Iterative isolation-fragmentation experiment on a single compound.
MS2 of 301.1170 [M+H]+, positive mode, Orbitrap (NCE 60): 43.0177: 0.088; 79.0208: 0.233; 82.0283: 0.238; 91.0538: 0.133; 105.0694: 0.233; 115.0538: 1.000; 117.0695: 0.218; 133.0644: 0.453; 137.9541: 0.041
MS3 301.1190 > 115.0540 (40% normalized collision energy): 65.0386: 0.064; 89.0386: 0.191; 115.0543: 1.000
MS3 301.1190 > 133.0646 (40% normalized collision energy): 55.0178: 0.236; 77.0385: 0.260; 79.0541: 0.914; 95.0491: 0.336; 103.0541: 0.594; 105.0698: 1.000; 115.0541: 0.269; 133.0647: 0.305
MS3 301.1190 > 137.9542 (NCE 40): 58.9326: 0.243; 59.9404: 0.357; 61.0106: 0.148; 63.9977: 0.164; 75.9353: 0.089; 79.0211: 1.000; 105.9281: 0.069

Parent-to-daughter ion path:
C16H17N2O4+ -(C7H10N2O4)-> C9H7+
C16H17N2O4+ -(C7H8N2O3)-> C9H9O+
Q: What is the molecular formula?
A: C16H16N2O4
Q: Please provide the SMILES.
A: Cc1noc(C)c1C(=O)NC1(C(=O)O)CCc2ccccc21
